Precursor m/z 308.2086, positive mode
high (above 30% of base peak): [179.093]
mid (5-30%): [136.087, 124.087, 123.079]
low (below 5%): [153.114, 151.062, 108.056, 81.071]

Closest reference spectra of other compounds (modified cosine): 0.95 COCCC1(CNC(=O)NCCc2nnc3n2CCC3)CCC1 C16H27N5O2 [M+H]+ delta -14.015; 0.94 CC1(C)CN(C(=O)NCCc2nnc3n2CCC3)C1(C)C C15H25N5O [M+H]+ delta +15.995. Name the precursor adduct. [M+H]+. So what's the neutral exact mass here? 307.2008. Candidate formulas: C15H25N5O2 (+1.6 ppm), C13H30N3O3P (-3.8 ppm), C14H29NO6 (+6.0 ppm), C12H29N5O2S (-9.4 ppm); 9 CHNOPSFCl formulas within 10 ppm. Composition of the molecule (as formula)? C15H25N5O2. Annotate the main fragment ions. 179.093 C8H11N4O+, 136.087 C7H10N3+, 124.087 C6H10N3+. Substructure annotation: methoxy, urea. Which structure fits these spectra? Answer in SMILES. COCC1(CNC(=O)NCCc2nnc3n2CCC3)CCC1. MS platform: Bruker timsTOF Pro 2. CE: 40 eV. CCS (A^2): 180.4.
